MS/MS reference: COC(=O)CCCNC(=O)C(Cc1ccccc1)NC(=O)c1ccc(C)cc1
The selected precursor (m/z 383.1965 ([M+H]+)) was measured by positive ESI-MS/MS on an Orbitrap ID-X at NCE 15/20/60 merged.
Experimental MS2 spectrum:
peak_mz|norm. int.|label
59.049|7|C3H7O+
91.054|6|C7H7+
101.059|18|C5H9O2+
109.064|3|
118.086|71|C5H12NO2+
119.049|100|C8H7O+
238.122|39|C16H16NO+
266.117|25|C17H16NO2+
